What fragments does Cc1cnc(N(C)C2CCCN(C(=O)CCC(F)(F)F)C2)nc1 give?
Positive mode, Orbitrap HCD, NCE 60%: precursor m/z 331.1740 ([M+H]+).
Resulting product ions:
• 55.0541 (21) C4H7+
• 56.0493 (90) C3H6N+
• 57.0700 (32) C4H9+
• 77.0193 (20) C3H3F2+
• 84.0805 (1000) C5H10N+
• 98.0966 (24) C6H12N+
• 124.0867 (58) C6H10N3+
• 125.0207 (31) C4H4F3O+
• 134.0411 (22) C5H6F2NO+
• 148.0867 (36) C8H10N3+
• 188.0881 (31) C9H12F2NO+
• 208.0946 (36) C9H13F3NO+
